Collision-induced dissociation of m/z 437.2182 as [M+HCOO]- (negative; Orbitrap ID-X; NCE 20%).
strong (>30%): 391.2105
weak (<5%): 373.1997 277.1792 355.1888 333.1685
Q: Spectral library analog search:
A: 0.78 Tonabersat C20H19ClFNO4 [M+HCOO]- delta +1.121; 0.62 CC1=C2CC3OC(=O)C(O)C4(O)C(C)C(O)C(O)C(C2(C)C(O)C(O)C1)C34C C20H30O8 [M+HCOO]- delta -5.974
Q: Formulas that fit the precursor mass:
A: C22H32O6 (+0.3 ppm), C15H32N6O4S (-1.5 ppm), C17H32F4O5 (+3.6 ppm), C23H33FO2S (+3.7 ppm); 29 CHNOPSFCl formulas within 5 ppm
Q: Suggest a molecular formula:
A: C22H32O6
Q: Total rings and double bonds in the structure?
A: 7
Q: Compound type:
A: Organoheterocyclic compounds / Oxepanes
Q: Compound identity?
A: Epoxyphomalin C
Q: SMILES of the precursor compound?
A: CC12CCCC(C)(C(=O)O)C1CC=C(C)C2CC12OC1C(O)C(=C)C(O)C2O
